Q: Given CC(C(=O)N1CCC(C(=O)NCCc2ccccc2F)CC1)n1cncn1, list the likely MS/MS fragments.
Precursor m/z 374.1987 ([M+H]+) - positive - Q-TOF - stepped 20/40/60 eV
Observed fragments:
0-5%: 235.121 / 234.134 [C11H16N5O+] / 233.145 [C14H18FN2+] / 190.103 [C12H13FN+] / 153.077 [C6H9N4O+] / 96.056 [C4H6N3+]
5-30%: 305.166 [C17H22FN2O2+] / 277.171 [C16H22FN2O+] / 249.140 [C14H18FN2O+] / 232.113 [C14H15FNO+] / 166.086 [C9H12NO2+] / 140.087 [C8H11FN+] / 138.092 [C8H12NO+] / 123.061 [C8H8F+] / 112.076 [C6H10NO+] / 110.096 [C7H12N+] / 103.054 [C8H7+] / 84.081 [C5H10N+]
30-100%: 374.199 [C19H25FN5O2+] / 82.065 [C5H8N+]
CCS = 181.5
